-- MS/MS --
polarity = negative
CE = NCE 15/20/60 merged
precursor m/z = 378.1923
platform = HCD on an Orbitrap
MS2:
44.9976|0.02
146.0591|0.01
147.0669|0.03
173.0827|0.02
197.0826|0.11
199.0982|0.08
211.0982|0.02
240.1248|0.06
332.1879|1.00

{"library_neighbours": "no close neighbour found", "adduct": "[M+HCOO]-", "formula": "C20H23N5", "smiles": "Cc1cc2ncnc(N3CC4CN(Cc5ccccc5)CC4C3)c2[nH]1", "name": "2-benzyl-5-{6-methyl-5H-pyrrolo[3,2-d]pyrimidin-4-yl}-octahydropyrrolo[3,4-c]pyrrole"}
